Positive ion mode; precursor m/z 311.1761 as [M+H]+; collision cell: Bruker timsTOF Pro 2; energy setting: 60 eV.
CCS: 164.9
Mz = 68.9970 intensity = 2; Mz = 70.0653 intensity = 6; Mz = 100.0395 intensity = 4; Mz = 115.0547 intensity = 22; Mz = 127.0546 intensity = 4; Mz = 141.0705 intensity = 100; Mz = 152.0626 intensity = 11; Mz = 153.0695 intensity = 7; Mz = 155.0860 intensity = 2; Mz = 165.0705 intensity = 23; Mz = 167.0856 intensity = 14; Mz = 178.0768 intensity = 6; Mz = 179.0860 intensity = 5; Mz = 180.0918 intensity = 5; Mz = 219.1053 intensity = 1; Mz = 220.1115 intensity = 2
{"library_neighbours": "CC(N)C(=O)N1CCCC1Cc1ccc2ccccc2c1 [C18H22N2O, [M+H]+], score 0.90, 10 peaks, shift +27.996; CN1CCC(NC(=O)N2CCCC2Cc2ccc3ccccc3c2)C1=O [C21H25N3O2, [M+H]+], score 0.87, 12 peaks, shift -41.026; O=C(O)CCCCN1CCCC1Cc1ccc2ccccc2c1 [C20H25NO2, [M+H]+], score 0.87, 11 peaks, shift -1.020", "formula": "C19H22N2O2", "fragments": "179.0860 C14H11+, 178.0768 C14H10+, 167.0856 C13H11+, 165.0705 C13H9+, 153.0695 C12H9+, 152.0626 C12H8+, 141.0705 C11H9+, 70.0653 C4H8N+", "smiles": "c1cc2ccccc2cc1CC1CCCN1C(=O)CC(=O)NC"}
